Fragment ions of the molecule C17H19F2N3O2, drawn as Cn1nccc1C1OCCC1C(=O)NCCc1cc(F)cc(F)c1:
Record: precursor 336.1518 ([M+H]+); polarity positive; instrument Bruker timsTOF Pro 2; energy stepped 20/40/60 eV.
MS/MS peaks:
{336.153, 1000}[C17H20F2N3O2+] {153.103, 268} {151.087, 37} {141.052, 222}[C8H7F2+] {135.092, 94} {133.077, 22} {123.092, 76}[C7H11N2+] {122.084, 51}[C7H10N2+] {121.076, 21}[C7H9N2+] {121.045, 118}[C8H6F+] {107.061, 25}[C6H7N2+] {101.039, 146}[C8H5+] {95.061, 60}[C5H7N2+] {94.066, 51}[C6H8N+] {93.058, 21}[C6H7N+] {83.061, 54}[C4H7N2+]
Collision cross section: 171.5
